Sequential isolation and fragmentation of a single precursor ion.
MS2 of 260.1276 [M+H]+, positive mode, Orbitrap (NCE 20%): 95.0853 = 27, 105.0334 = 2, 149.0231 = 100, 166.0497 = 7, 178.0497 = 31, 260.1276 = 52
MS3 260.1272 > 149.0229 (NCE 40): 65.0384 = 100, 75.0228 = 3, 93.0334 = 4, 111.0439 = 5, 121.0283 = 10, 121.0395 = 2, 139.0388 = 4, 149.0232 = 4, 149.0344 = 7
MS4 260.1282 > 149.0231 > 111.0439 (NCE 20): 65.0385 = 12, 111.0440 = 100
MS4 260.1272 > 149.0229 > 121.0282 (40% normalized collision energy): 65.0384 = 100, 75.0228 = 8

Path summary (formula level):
C15H18NO3+ -(C7H13N)-> C8H5O3+ -(CO)-> C7H5O2+
Which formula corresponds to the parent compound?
C15H17NO3
Top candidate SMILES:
O=C(c1ccc(C(=O)O)cc1)N1CC2C(C1)C2(C)C
